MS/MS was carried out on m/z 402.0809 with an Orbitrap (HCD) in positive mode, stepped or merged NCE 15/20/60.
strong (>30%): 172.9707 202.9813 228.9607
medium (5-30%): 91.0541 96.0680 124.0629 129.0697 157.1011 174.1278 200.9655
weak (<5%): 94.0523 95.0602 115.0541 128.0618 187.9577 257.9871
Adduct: [M+H]+
Fragments: 228.9607 C7H6BrN2O2+, 202.9813 C6H8BrN2O+, 174.1278 C12H16N+, 172.9707 C5H6BrN2+, 157.1011 C12H13+
Diagnostic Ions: 91.0541 = benzyl/tropylium
Formula: C19H20BrN3O2
Smiles: Cn1cc(Br)cc(NC(=O)N2CC3(CCC3)C2c2ccccc2)c1=O
